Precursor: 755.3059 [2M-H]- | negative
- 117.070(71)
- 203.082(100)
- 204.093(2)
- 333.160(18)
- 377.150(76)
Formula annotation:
C22H22N2O4
Interpreted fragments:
377.150 C22H21N2O4-, 203.082 C11H11N2O2-, 117.070 C9H9-
Notes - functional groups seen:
carboxylic acid, amide, lactam, benzene ring, pyrrolidine
SMILES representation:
O=C(O)C1CN(C(=O)c2cccc(N3CCCC3=O)c2)CC1c1ccccc1
Instrument:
Bruker timsTOF Pro 2
Which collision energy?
60 eV
CCS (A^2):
275.7
